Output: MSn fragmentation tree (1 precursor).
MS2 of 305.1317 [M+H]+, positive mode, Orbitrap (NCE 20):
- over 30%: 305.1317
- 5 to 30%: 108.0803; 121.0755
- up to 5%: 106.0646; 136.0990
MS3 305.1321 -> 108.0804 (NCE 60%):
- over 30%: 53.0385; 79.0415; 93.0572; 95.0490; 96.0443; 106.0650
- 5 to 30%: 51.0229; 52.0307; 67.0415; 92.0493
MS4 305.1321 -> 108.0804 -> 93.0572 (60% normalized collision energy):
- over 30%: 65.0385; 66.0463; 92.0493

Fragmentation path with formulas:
C16H21N2O2S+ -(C9H11NO2S)-> C7H10N+ -(CH3)-> C6H7N+
1. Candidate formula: C16H20N2O2S
2. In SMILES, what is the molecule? Cc1ccc(C)c(S(=O)(=O)N(C)C(C)c2cccnc2)c1
